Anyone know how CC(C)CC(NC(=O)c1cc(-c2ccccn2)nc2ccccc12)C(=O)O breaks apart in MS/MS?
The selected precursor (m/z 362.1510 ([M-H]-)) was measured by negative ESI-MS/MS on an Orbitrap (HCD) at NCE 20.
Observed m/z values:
high (> 30 %): m/z 205.0755 [C14H9N2-], 318.1591 [C20H20N3O-]
mid (5–30 %): m/z 223.0860 [C14H11N2O-], 233.0940, 239.1173 [C15H15N2O-], 263.1535, 290.1644 [C19H20N3-], 362.1487 [C21H20N3O3-]
low (≤ 5 %): m/z 207.0910 [C14H11N2-], 249.0652 [C15H9N2O2-]
